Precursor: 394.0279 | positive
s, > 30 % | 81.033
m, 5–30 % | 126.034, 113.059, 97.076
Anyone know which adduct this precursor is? [M+Na]+
Possible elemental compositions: C16H15ClFNO4S (-2.0 ppm), C12H8ClF6N5 (+3.9 ppm), C23H5F4N (+7.7 ppm); 158 CHNOPSFCl formulas within 10 ppm
Neutral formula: C16H15ClFNO4S
Structure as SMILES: O=C(c1c(F)cccc1Cl)N(Cc1ccco1)C1CCS(=O)(=O)C1
Which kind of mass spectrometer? Bruker timsTOF Pro 2
Which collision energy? 60 eV
CCS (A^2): 184.2
